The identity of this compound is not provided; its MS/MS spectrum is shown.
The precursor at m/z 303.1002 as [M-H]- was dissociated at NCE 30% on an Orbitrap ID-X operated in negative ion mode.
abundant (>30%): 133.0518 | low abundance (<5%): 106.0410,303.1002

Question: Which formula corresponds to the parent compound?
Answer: C16H12N6O
Question: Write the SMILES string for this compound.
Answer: Cc1nnc2ccc(C(=O)Nc3cccc4ncccc34)nn12
